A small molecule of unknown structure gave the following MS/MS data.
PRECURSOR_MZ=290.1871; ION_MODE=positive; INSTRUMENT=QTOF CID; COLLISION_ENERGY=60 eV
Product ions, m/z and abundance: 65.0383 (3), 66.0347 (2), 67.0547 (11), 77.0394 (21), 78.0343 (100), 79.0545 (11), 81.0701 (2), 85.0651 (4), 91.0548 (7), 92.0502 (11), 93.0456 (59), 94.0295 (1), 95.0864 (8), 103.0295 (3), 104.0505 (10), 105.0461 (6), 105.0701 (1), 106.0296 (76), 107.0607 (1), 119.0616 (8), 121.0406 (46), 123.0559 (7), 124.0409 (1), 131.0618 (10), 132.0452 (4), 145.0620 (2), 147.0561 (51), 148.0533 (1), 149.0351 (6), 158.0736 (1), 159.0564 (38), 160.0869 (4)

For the [M+H]+ case the neutral comes to 290.1871 - 1.0073 = 289.1798 Da.
Of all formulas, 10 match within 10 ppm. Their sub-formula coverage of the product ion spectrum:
C9H23N9S +0.4 ppm, 50%
C16H23N3O2 +2.8 ppm, 100%
C11H24ClN7 +5.7 ppm, 53%
C9H20FN9O +8.1 ppm, 50%
C11H21F2N7 -9.8 ppm, 49%
Formula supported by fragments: C16H23N3O2, +2.8 ppm, RDBE 7.
Assign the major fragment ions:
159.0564 C9H7N2O+, loss of C7H17NO
147.0561 C8H7N2O+, loss of C8H17NO
121.0406 C6H5N2O+, loss of C10H19NO
106.0296 C6H4NO+, loss of C10H20N2O
93.0456 C5H5N2+, loss of C11H19NO2
92.0502 C6H6N+, loss of C10H18N2O2
78.0343 C5H4N+, loss of C11H20N2O2
77.0394 C6H5+, loss of C10H19N3O2
67.0547 C5H7+, loss of C11H17N3O2
These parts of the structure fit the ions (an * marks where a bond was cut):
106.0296 *C(=O)c1cccnc1*
93.0456 *Nc1ncccc1*
78.0343 *c1cccnc1*
67.0547 *C1(*)CCCC1
Record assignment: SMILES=n1cccc(C(=O)NC)c1NC1CCOC2(CCCC2)C1; formula=C16H23N3O2
